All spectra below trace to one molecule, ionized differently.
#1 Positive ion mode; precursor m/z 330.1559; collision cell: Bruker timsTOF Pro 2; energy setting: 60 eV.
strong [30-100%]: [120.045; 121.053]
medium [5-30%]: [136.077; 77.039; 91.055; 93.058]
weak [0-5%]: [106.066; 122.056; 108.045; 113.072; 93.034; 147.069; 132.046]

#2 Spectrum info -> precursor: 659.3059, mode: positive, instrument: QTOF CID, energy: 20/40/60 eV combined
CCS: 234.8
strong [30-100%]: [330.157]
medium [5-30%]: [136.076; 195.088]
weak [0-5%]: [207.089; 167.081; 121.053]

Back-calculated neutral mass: 329.1486 from 330.1559 as [M+H]+; 329.1493 from 659.3059 as [2M+H]+.
Q: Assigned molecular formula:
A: C16H19N5O3
Q: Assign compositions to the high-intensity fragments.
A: from the [M+H]+ precursor, 136.077 C8H10NO+, 121.053 C5H5N4+, 120.045 C7H6NO+, 91.055 C7H7+, 77.039 C6H5+
Q: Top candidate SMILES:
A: COc1ccccc1N1CC(C(=O)Nc2nnn(C)c2C)CC1=O
